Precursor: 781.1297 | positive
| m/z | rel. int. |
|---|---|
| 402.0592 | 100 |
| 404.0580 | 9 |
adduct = [2M+Na]+
neutral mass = 379.0699
formula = C18H13ClF3N3O
fragments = 402.0592 C18H13ClF3N3NaO+
instrument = Bruker timsTOF Pro 2
collision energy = 40 eV
ccs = 258.2
